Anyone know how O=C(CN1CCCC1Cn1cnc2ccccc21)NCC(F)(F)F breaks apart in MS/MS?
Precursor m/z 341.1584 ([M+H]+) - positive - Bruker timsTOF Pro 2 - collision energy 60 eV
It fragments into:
abundant: 96.081 [C6H10N+] | less abundant: 81.058 / 82.066 [C5H8N+] / 112.038 [C3H5F3N+] | low abundance: 68.051 [C4H6N+] / 80.050 / 83.073 [C5H9N+] / 84.081 [C5H10N+] / 92.031 [C3H4F2N+] / 94.066 / 112.076 [C6H10NO+] / 140.033 [C4H5F3NO+] / 193.096 [C8H12F3N2+]
CCS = 174.8
